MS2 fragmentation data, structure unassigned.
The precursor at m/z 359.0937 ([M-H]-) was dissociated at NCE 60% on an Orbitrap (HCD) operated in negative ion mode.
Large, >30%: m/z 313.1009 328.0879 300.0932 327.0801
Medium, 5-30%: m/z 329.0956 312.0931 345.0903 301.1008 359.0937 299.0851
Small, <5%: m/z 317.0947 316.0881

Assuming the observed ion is [M-H]-, M is 359.0937 + 1.0073 = 360.1010 Da.
Q: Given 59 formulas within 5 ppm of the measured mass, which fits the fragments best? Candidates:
C10H20N2O12 -1.8 ppm, 100%
C10H11F3N10O2 -2.4 ppm, 100%
C20H13FN4O2 -3.5 ppm, 99%
Product-ion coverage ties C20H13FN4O2 with C10H20N2O12; formula assigned as C20H13FN4O2 (-3.5 ppm, RDBE 16).
Explaining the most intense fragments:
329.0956 C20H12FN3O-, loss of nitric oxide (NO)
328.0879 C20H11FN3O-, loss of HNO
327.0801 C20H10FN3O-, loss of H2NO
313.1009 C20H12FN3-, loss of a nitro radical (NO2)
312.0931 C20H11FN3-, loss of HNO2
Best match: O=[N+]([O-])c1ccc(-c2nc(-c3ccc(F)cc3)c(-c3ccncc3)[nH]2)cc1 [C20H13FN4O2]
